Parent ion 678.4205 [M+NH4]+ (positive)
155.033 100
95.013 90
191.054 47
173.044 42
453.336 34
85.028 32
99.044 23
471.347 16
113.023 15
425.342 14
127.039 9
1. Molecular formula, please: C37H56O10
2. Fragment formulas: 191.054 C7H11O6+, 155.033 C7H7O4+, 95.013 C5H3O2+
3. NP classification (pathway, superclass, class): Terpenoids > Triterpenoids > Oleanane triterpenoids
4. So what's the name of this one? gypsogenin-3-O-glucuronide
5. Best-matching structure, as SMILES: COC(=O)C1OC(OC2CCC3(C)C(CCC4(C)C3CC=C3C5CC(C)(C)CCC5(C(=O)O)CCC34C)C2(C)C=O)C(O)C(O)C1O
6. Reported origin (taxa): Silene vulgaris
7. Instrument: Orbitrap ID-X, MSn scans merged into one pseudo-MS2
8. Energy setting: stepped or merged NCE 15/20/40/60
